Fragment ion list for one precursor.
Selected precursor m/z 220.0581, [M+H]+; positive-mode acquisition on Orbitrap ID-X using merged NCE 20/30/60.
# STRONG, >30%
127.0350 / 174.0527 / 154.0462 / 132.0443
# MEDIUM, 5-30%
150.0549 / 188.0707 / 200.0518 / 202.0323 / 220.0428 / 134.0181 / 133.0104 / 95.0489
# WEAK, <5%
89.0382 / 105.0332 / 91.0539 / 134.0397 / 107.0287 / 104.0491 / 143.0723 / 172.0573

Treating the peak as [M+H]+ leaves a neutral of 220.0581 - 1.0073 = 219.0508 Da.
Accurate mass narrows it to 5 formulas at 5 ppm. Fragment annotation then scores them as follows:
C9H8F3NO2 +0.5 ppm, 79%
C7H5N7O2 +1.6 ppm, 23%
C7H13N3OS2 +3.7 ppm, 21%
C12H10FNS -4.5 ppm, 10%
Flag: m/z 127.0350 has no C7H5N7O2-derived formula; C9H8F3NO2 gives C7H5F2+.
Looks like C9H8F3NO2 is the answer: fragments fit, +0.5 ppm, RDBE 5.
Assigned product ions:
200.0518 C9H8F2NO2+, loss of hydrogen fluoride (FH)
174.0527 C8H7F3N+, loss of formic acid (or H2O + CO) (CH2O2)
154.0462 C8H6F2N+, loss of CH3FO2
150.0549 C8H8NO2+, loss of CHF3
132.0443 C8H6NO+, loss of CH3F3O
127.0350 C7H5F2+, loss of C2H4FNO2
89.0382 C7H5+, loss of C2H4F3NO2
Annotated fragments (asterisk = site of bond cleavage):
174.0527 *CNc1ccccc1C(F)(F)F
150.0549 *c1ccccc1NCC(=O)O
132.0443 *C(=O)CNc1ccccc1*
Solution: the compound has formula C9H8F3NO2 and SMILES O=C(O)CNc1ccccc1C(F)(F)F.
